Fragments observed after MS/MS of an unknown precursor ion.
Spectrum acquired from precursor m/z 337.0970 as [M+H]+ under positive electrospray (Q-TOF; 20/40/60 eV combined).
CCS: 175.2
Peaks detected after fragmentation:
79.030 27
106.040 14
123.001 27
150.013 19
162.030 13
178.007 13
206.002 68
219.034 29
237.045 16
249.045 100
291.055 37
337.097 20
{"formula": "C14H16N4O4S", "smiles": "C(CC(=O)OCC)N(C)C(=O)c1coc(Sc2ncccn2)n1"}
